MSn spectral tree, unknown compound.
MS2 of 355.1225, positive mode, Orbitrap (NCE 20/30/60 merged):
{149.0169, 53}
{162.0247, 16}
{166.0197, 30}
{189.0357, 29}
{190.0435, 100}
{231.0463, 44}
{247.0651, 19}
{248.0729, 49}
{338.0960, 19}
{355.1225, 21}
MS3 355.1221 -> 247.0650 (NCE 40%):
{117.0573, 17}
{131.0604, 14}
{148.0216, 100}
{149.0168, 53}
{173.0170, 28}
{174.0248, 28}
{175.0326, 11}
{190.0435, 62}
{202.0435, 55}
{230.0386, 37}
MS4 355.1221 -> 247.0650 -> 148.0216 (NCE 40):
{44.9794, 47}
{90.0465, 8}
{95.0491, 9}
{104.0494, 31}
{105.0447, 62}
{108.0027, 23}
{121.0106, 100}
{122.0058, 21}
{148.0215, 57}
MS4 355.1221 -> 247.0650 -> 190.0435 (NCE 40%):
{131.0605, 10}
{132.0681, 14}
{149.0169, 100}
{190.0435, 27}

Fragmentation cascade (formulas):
C18H19N4O2S+ -(C7H8O)-> C11H11N4OS+ -(C2H3NO)-> C9H8N3S+
1. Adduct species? [M+H]+
2. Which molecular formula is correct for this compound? C18H18N4O2S
3. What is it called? A2ti-2
4. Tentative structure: Cc1ccccc1OCc1nnc(SCC(N)=O)n1-c1ccccc1
